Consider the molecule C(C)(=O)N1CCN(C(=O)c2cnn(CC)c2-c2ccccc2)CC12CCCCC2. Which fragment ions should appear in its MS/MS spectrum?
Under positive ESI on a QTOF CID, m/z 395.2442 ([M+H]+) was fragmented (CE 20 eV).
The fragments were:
179.1548 | 21 C11H19N2+; 199.0873 | 100 C12H11N2O+; 301.1663 | 8 C16H21N4O2+; 310.1924 | 4 C19H24N3O+; 395.2448 | 30 C23H31N4O2+
